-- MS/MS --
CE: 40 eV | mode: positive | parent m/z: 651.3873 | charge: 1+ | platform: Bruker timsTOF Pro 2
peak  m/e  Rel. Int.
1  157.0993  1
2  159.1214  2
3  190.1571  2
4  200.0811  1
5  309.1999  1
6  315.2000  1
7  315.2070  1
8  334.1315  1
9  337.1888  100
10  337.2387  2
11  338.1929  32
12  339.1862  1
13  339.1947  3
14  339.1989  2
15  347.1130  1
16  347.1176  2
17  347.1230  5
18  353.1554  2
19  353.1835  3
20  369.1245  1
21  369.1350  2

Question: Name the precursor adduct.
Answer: [2M+Na]+
Question: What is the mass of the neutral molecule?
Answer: 314.1994
Question: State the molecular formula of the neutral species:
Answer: C19H26N2O2
Question: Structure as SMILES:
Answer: C1(c2ccccc2)CCCCC1N(C)C(=O)C1CCCC(=O)N1
